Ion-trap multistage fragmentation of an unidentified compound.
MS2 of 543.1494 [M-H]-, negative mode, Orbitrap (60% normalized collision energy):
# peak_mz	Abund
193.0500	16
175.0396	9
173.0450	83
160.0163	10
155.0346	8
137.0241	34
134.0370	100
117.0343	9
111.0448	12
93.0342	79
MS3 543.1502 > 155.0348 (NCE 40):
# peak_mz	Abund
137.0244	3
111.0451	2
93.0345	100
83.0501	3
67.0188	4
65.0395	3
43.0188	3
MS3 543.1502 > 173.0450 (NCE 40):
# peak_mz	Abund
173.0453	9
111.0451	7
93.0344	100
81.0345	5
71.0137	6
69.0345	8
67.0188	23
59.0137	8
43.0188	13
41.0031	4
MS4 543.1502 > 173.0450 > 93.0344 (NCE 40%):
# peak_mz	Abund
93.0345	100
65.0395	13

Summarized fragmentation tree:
C27H27O12- -(C20H20O8)-> C7H7O4-
C27H27O12- -(C20H18O7)-> C7H9O5- -(CH4O4)-> C6H5O-
- Elemental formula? C27H28O12
- What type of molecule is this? Alcohols and polyols
- What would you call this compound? 4,5-Diferuloylquinic acid
- Elucidated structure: c1(OC)cc(C=CC(=O)OC2C(O)CC(O)(C(=O)O)CC2OC(=O)C=Cc2ccc(O)c(OC)c2)ccc1O
- Biological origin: Artemisia annua
